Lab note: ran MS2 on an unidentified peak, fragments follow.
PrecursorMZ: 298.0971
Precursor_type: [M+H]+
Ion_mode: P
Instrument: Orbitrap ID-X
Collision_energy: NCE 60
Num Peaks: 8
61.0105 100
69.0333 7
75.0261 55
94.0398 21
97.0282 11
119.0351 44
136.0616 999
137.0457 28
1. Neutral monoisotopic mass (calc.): 297.0896
2. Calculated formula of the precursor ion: C11H16N5O3S+
3. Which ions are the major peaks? 136.0616 C5H6N5+; 119.0351 C5H3N4+; 75.0261 C3H7S+; 61.0105 C2H5S+
4. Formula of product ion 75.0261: C3H7S+
5. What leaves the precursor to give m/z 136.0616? C6H10O3S
6. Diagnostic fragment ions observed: 136.0616 = protonated adenine
7. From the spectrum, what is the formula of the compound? C11H15N5O3S
8. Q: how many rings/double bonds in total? 7
9. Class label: 5-deoxy-5-thionucleosides
10. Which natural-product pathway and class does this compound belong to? Carbohydrates; Nucleosides
11. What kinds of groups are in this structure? alcohol; thioether; imidazole; pyrimidine
12. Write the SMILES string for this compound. C1(CSC)OC(n2cnc3c(N)ncnc32)C(O)C1O
13. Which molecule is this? 2-(6-aminopurin-9-yl)-5-(methylsulfanylmethyl)oxolane-3,4-diol
